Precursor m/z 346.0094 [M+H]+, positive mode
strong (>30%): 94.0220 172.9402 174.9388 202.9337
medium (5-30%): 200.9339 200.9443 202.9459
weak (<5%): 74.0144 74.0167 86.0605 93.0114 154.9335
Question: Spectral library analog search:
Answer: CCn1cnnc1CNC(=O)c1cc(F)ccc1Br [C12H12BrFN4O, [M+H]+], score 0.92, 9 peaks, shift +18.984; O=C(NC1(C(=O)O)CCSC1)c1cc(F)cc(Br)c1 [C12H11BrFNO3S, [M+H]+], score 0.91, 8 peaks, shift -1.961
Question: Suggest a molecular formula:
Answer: C13H13BrFNO4
Question: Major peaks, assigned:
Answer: 172.9402 C6H3BrF+, 94.0220 C6H3F+, 86.0605 C4H8NO+
Question: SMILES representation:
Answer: O=C(O)CC1CN(C(=O)c2ccc(Br)c(F)c2)CCO1
Question: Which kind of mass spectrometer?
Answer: Bruker timsTOF Pro 2
Question: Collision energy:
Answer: 60 eV
Question: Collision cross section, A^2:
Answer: 165.3
